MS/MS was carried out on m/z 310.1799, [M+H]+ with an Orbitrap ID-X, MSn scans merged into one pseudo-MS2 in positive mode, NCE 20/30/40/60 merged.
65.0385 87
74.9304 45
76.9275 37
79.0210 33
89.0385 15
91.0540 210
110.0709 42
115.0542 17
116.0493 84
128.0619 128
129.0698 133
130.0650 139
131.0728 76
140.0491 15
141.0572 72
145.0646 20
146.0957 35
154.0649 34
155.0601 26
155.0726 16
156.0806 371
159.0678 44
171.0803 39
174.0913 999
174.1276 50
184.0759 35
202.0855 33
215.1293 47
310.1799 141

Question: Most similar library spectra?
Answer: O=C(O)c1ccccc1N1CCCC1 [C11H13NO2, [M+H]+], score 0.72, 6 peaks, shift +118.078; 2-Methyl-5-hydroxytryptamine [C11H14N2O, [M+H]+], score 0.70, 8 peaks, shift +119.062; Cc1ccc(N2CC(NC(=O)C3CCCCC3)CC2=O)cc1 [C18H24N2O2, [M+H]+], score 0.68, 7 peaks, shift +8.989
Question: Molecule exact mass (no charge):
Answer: 309.1729
Question: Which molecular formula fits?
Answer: C20H23NO2
Question: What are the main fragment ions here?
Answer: 174.0913 C11H12NO+; 156.0806 C11H10N+; 91.0540 C7H7+
Question: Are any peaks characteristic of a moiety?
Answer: 91.0540 = benzyl/tropylium
Question: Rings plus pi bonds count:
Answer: 10
Question: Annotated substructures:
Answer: lactam; benzene ring
Question: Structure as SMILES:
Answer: CCCOc1ccc(C2CC(=O)Nc3cc(C)c(C)cc32)cc1
